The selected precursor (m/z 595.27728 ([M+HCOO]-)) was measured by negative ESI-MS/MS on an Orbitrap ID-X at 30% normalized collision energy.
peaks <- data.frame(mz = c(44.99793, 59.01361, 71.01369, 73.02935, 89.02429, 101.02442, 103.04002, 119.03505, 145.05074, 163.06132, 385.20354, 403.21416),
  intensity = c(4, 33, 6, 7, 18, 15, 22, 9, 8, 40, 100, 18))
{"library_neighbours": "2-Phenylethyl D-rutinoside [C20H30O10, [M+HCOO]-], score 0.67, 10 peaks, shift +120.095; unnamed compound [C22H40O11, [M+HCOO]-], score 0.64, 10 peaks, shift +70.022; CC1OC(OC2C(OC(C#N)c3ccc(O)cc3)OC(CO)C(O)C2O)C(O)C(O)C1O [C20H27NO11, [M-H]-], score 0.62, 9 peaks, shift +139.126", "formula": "C29H42O10", "fragments": "403.21416 C23H31O6-; 385.20354 C23H29O5-; 163.06132 C6H11O5-; 119.03505 C4H7O4-; 103.04002 C4H7O3-; 101.02442 C4H5O3-; 89.02429 C3H5O3-; 59.01361 C2H3O2-", "class": "Lipids and lipid-like molecules > Steroids and steroid derivatives", "np_class": "Terpenoids; Steroids; Cardenolides", "smiles": "CC1OC(OC2CCC3(C=O)C4CCC5(C)C(C6=CC(=O)OC6)CCC5(O)C4CCC3(O)C2)C(O)C(O)C1O", "name": "Convallatoxin", "reported_from": "Convallaria majalis, Antiaris toxicaria, Streblus asper and others"}
